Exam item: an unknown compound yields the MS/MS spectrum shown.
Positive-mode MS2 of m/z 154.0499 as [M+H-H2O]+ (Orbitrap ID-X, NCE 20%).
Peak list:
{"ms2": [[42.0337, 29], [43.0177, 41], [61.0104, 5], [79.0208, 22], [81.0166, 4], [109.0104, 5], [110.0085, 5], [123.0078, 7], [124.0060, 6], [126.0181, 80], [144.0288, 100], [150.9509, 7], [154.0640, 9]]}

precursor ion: C7H8NO3+
formula: C7H9NO4
groups: carboxylic acid
smiles: CCOc1oc(C)nc1C(=O)O
